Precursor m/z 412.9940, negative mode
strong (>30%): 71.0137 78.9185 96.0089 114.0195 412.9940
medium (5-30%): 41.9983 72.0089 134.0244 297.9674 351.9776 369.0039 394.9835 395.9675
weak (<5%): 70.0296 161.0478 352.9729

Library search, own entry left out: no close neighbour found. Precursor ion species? [M-H]-. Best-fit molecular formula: C16H13BrF2N2O4. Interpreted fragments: 114.0195 C4H4NO3-, 78.9185 Br-, 71.0137 C3H3O2-. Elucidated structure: c1(Br)cc(F)c(F)cc1Oc1ccc(NC(=O)CC(N)C(=O)O)cc1. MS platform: Orbitrap ID-X, MSn scans merged into one pseudo-MS2. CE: merged NCE 20/30/40/60.
